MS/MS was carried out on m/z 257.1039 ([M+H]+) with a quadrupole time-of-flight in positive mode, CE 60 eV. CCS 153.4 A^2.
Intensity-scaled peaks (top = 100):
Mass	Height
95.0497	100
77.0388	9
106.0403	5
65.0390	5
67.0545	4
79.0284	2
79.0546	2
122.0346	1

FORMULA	C13H12N4O2
SMILES	Cc1ccc(CCc2nc(-c3cnccn3)no2)o1
NAME	2-{5-[2-(5-methylfuran-2-yl)ethyl]-1,2,4-oxadiazol-3-yl}pyrazine
